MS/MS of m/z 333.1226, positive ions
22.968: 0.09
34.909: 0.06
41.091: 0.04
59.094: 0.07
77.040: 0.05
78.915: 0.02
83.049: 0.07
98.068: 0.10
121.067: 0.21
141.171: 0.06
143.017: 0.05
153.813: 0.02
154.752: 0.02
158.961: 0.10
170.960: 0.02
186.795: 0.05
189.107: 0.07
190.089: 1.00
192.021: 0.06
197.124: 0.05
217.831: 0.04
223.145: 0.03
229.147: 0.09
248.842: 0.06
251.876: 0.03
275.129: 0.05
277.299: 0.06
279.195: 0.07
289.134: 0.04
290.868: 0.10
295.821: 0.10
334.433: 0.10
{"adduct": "[M+H]+", "neutral_mass": "332.1148", "formula": "C15H16F4N2O2", "fragments": "289.134 C14H17F4N2+; 190.089 C11H11FN2+; 83.049 C5H7O+", "groups": "amide; benzene ring; trifluoromethyl; aryl fluoride", "smiles": "Cc1c(F)cc(C(=O)NCC(F)(F)F)cc1NC(=O)C1CC1C", "instrument": "Bruker timsTOF Pro 2", "collision_energy": "40 eV", "ccs": "184.2"}
